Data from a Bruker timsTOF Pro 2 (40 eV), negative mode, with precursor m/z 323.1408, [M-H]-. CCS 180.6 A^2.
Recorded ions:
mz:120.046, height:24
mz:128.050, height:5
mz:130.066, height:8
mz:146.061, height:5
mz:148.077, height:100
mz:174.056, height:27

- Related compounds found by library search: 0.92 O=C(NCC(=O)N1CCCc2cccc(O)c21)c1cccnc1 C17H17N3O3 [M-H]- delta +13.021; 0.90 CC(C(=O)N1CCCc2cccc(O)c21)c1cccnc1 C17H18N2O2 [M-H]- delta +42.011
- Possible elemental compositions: C19H20N2O3 (+2.1 ppm), C18H25ClO3 (-3.5 ppm), C17H19F3N2O (+9.7 ppm); 42 CHNOPSFCl formulas within 10 ppm
- Molecular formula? C19H20N2O3
- Major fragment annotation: 174.056 C10H8NO2-, 148.077 C9H10NO-, 146.061 C9H8NO-, 130.066 C9H8N-, 120.046 C7H6NO-
- Which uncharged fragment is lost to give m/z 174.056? C9H11NO
- Chemical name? N-[2-(8-hydroxy-1,2,3,4-tetrahydroquinolin-1-yl)-2-oxoethyl]-2-methylbenzamide
- Top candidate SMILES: Cc1ccccc1C(=O)NCC(=O)N1CCCc2cccc(O)c21
